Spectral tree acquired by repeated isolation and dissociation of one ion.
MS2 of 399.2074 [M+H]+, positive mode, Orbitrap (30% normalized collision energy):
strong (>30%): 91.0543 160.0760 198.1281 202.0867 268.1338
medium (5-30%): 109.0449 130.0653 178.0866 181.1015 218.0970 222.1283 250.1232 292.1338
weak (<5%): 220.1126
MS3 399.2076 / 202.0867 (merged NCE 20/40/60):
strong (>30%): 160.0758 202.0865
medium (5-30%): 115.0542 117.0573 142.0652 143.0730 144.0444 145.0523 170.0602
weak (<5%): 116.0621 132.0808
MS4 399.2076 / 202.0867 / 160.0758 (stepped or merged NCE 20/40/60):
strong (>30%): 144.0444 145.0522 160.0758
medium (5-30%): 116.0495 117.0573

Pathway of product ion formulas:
C26H27N2O2+, minus C14H15N gives C12H12NO2+, minus C2H2O gives C10H10NO+
Formula: C26H26N2O2. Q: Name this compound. TRPM8 antagonist 2. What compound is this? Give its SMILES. COC(=O)C(Cc1c[nH]c2ccccc12)N(Cc1ccccc1)Cc1ccccc1.
